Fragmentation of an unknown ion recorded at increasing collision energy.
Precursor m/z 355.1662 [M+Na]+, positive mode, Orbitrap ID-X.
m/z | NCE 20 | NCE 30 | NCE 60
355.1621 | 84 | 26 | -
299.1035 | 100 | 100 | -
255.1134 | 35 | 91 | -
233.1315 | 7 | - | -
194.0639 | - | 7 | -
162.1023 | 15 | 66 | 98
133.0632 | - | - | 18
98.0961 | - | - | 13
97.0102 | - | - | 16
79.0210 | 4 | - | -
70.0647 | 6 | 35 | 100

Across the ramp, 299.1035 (C11H20N2NaO4S+) is the base peak at the low end and 70.0647 (C4H8N+) at the high end.
Q: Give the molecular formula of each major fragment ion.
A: 299.1035 C11H20N2NaO4S+; 255.1134 C10H20N2NaO2S+; 98.0961 C6H12N+; 70.0647 C4H8N+
Q: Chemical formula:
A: C15H28N2O4S
Q: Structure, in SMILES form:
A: CN(CC1CCN(C(=O)OC(C)(C)C)CC1)S(=O)(=O)C1CC1
